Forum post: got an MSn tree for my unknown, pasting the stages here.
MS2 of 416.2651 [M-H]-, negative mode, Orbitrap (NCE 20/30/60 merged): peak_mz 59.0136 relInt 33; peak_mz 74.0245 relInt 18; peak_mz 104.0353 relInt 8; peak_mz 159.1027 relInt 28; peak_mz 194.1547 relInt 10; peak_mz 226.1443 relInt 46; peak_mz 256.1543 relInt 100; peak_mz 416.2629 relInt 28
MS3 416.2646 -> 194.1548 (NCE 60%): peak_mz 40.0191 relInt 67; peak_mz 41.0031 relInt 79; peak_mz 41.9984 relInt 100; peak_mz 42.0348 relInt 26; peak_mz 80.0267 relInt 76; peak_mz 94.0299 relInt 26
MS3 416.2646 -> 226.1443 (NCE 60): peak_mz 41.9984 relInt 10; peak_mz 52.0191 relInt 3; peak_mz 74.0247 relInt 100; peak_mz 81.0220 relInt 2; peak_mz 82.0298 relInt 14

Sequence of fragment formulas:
C21H38NO7- -(C9H18O6)-> C12H20NO-
C21H38NO7- -(C9H18O4)-> C12H20NO3-
FORMULA: C21H39NO7
CLASS: Amino acids, peptides, and analogues
SMILES: CC(C)CCCCC(CC(=O)NC(CO)C(=O)O)OC(=O)CC(O)CCC(C)C
